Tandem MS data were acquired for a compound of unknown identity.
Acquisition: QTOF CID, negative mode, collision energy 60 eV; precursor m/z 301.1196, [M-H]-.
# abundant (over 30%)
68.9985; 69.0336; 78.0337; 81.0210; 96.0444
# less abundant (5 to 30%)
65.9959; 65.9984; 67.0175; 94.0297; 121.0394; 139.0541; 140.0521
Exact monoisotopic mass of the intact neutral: 302.1267. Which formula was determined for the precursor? C16H17N2O4-. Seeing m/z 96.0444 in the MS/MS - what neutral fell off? C11H11NO3. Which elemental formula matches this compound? C16H18N2O4. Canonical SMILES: Cc1noc(C)c1C(=O)NCC(C)(C(=O)O)c1ccccc1. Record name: 3-[(3,5-dimethyl-1,2-oxazol-4-yl)formamido]-2-methyl-2-phenylpropanoic acid.
